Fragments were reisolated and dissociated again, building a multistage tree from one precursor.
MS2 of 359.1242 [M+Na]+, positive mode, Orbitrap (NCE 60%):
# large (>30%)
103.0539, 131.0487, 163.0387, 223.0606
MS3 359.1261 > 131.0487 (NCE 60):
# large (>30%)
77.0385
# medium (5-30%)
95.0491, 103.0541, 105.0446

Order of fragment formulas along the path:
C21H20NaO4+ -(C12H13NaO3)-> C9H7O+
So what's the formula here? C21H20O4
Class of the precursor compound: Phenylpropanoids and polyketides > Flavonoids > Pyranoflavonoids
Enter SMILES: COc1cc2c(c3c1C(=O)CC(c1ccccc1)O3)C1C(O2)C1(C)C
